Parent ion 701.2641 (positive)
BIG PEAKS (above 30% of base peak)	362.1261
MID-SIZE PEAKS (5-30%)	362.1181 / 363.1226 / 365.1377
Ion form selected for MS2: [2M+Na]+
What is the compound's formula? C14H21N5O3S
Instrument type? Bruker timsTOF Pro 2
CE: 40 eV
Collision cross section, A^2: 252.8
